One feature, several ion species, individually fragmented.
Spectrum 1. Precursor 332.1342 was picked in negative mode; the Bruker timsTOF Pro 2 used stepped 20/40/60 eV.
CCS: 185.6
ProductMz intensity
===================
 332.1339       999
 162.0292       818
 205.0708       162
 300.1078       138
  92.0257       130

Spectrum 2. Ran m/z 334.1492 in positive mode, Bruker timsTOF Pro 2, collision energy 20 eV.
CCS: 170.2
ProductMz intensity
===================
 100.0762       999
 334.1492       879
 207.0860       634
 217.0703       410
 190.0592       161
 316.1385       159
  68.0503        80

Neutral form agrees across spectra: 333.1415 from 332.1342 as [M-H]-; 333.1419 from 334.1492 as [M+H]+.
formula: C13H18F3N5O2
fragments: from the [M-H]- precursor, 300.1078 C12H13F3N5O-, 205.0708 C7H8F3N4-, 162.0292 C5H3F3N3-, 92.0257 C4H2N3-
smiles: COC1CNC(C(=O)NCCNc2nccc(C(F)(F)F)n2)C1
